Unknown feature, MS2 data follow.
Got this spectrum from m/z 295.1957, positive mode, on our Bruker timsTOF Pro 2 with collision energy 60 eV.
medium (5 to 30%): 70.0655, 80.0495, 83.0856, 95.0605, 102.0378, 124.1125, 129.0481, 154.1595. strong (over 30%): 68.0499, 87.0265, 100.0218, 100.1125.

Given [M+H]+, one obtains M = 295.1957 - 1.0073 = 294.1884 Da.
How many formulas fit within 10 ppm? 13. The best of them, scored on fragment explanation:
C12H27FN4OS -1.8 ppm, 92%
C15H26N4S +2.1 ppm, 100%
C17H27ClN2 +7.3 ppm, 57%
C17H24F2N2 -7.9 ppm, 57%
C15H26N4S explains the most fragment signal, so it is taken as the formula (+2.1 ppm, 5 rings plus double bonds).
So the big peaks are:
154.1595 C10H20N+, loss of C5H7N3S
124.1125 C8H14N+, loss of C7H13N3S
100.1125 C6H14N+, loss of C9H13N3S
83.0856 C6H11+, loss of C9H16N4S
80.0495 C5H6N+, loss of C10H21N3S
70.0655 C4H8N+, loss of C11H19N3S
68.0499 C4H6N+, loss of C11H21N3S
Match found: C15H26N4S / CC1CCCN(C(C)(C)CNc2nc(C3CC3)ns2)C1
